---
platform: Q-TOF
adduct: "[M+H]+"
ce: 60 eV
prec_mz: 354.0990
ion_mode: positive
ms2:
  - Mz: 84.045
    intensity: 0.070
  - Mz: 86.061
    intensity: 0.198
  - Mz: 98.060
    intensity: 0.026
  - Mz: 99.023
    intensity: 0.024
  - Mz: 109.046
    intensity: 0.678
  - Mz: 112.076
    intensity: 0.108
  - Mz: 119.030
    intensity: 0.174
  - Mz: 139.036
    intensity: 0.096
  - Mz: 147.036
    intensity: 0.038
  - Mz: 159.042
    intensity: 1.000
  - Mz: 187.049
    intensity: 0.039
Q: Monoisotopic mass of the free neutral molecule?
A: 353.0909
Q: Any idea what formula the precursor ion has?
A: C14H19F3NO4S+
Q: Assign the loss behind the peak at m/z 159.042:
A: C6H13NO4S
Q: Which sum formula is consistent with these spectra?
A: C14H18F3NO4S
Q: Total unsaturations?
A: 5
Q: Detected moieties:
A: alcohol; sulfonamide; benzene ring; morpholine; trifluoromethyl
Q: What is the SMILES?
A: Cc1ccc(S(=O)(=O)N2CCOCC2CCO)cc1C(F)(F)F
